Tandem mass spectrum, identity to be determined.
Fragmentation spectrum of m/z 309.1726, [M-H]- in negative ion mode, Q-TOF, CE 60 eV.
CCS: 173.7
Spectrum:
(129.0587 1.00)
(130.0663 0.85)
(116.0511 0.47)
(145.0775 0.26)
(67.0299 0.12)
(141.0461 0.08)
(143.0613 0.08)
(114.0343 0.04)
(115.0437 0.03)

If [M-H]- is correct, the neutral compound is 309.1726 + 1.0073 = 310.1799 Da.
Taking C18H22N4O from the 23 candidates at 10 ppm (+1.7 ppm error, RDBE 10).
Sub-formulas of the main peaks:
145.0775 C9H9N2-, loss of C9H12N2O
130.0663 C9H8N-, loss of C9H13N3O
129.0587 C9H7N-, loss of C9H14N3O
116.0511 C8H6N-, loss of C10H15N3O
67.0299 C3H3N2-, loss of C15H18N2O
Annotation: OC1CC(Cn2cccn2)CC1NCc1cccc2cc[nH]c12, C18H22N4O
